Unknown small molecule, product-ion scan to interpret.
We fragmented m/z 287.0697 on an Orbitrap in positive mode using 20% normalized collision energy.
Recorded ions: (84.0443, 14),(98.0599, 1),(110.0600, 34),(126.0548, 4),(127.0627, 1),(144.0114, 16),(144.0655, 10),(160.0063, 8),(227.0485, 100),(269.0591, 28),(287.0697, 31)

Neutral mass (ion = [M+H]+): 287.0697 - 1.0073 = 286.0624 Da.
Searched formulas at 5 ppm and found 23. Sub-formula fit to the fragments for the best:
C11H14N2O5S +0.3 ppm, 100%
C9H8F2N6O3 -0.6 ppm, 95%
C9H16F2N2O2S2 +1.0 ppm, 100%
C13H11N4O2P +1.6 ppm, 88%
Tied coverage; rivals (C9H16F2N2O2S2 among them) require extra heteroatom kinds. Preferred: C11H14N2O5S, +0.3 ppm, RDBE 6.
Fragment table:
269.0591 C11H13N2O4S+, loss of water (H2O)
227.0485 C9H11N2O3S+, loss of acetic acid (C2H4O2)
160.0063 C5H6NO3S+, loss of C6H9NO2
144.0655 C6H10NO3+, loss of C5H5NO2S
144.0114 C5H6NO2S+, loss of C6H9NO3
110.0600 C6H8NO+, loss of C5H7NO4S
84.0443 C4H6NO+, loss of C7H9NO4S
Rough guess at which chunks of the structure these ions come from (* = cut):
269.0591 *C(=O)CC1CN(S(=O)(=O)c2cccnc2)CCO1
227.0485 *C1CN(S(=O)(=O)c2cccnc2)CCO1
160.0063 *CC1CN(S(*)(=O)=O)CCO1
144.0655 *N1CCOC(CC(=O)O)C1
So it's O=C(O)CC1CN(S(=O)(=O)c2cccnc2)CCO1, which fits C11H14N2O5S.
